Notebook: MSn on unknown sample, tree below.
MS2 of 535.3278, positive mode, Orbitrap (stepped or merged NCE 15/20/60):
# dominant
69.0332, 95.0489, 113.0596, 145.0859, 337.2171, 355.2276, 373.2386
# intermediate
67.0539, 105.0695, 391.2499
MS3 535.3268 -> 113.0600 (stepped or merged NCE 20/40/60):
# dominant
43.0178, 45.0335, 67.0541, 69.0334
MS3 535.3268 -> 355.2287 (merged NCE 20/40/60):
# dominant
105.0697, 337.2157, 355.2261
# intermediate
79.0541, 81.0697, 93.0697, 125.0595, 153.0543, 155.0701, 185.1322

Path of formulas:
C30H47O8+ -(C24H38O6)-> C6H9O2+
C30H47O8+ -(C7H16O5)-> C23H31O3+
adduct	[M+H]+
formula	C30H46O8
class	Lipids and lipid-like molecules > Steroids and steroid derivatives
np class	Terpenoids / Steroids / Cardenolides
smiles	COC1CC(OC2CCC3(C)C4CCC5(C)C(C6=CC(=O)OC6)CCC5(O)C4CCC3(O)C2)OC(C)C1O
name	Periplocymarin
